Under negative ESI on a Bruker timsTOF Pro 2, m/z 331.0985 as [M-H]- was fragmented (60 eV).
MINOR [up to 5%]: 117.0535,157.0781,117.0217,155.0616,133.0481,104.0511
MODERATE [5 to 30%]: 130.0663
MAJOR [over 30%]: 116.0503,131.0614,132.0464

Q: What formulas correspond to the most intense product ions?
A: 116.0503 C8H6N-
Q: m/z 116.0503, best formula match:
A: C8H6N-
Q: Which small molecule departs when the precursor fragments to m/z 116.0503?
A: C6H9N5O2S
Q: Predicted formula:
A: C14H16N6O2S
Q: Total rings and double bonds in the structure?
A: 10
Q: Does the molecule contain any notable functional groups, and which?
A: nitrile; sulfonamide; benzene ring
Q: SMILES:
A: Cc1cc(S(=O)(=O)NC2CCc3nnnn3CC2)ccc1C#N
